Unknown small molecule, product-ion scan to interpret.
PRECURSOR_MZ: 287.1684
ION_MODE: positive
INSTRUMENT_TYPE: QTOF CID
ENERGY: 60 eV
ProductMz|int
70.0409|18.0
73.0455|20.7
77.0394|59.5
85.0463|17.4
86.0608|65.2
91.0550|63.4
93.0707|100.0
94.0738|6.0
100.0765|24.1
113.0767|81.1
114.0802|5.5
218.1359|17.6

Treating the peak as [M+H]+ leaves a neutral of 287.1684 - 1.0073 = 286.1611 Da.
Within 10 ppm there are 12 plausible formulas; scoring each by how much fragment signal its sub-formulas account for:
C13H20F2N4O +2.1 ppm, 99%
C11H25F2N2O2P -3.7 ppm, 74%
C13H23FN4S -5.7 ppm, 79%
C16H19FN4 +6.1 ppm, 79%
C8H23FN6O2S +8.4 ppm, 72%
A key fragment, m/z 86.0608, matches C4H8NO+ derived from C13H20F2N4O and has no counterpart in C16H19FN4.
Looks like C13H20F2N4O is the answer: fragments fit, +2.1 ppm, RDBE 5.
Peak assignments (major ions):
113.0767 C7H10F+, loss of C6H11FN4O
100.0765 C5H10NO+, loss of C8H11F2N3; methylene-morpholinium
86.0608 C4H8NO+, loss of C9H13F2N3
73.0455 C4H6F+, loss of C9H15FN4O
70.0409 C2H4N3+, loss of C11H17F2NO
Parts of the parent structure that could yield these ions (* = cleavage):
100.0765 *CN1CCOCC1*
86.0608 *C1COCCN1*
70.0409 *c1nc[nH]n1
Everything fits 4-[(4,4-difluorocyclohexyl)methyl]-3-(1H-1,2,4-triazol-3-yl)morpholine, C13H20F2N4O, SMILES c1(C2COCCN2CC2CCC(F)(F)CC2)nc[nH]n1.
